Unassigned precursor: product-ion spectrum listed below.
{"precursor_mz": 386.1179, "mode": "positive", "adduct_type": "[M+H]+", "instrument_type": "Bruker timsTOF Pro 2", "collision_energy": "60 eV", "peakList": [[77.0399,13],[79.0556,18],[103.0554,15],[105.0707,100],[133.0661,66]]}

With [M+H]+ as the ion type, we get M = 386.1179 - 1.0073 = 385.1106.
Taking C19H19N3O4S from the 132 candidates at 10 ppm (+2.6 ppm error, RDBE 12).
Can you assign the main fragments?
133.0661 C9H9O+, loss of C10H11N3O3S
105.0707 C8H9+, loss of C11H11N3O4S
103.0554 C8H7+, loss of C11H13N3O4S
79.0556 C6H7+, loss of C13H13N3O4S
77.0399 C6H5+, loss of C13H15N3O4S; phenyl
The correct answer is 5-amino-1-(4-methylbenzenesulfonyl)-1H-pyrazol-3-yl 2,3-dimethylbenzoate, C19H19N3O4S, SMILES Cc1ccc(S(=O)(=O)n2nc(OC(=O)c3cccc(C)c3C)cc2N)cc1.
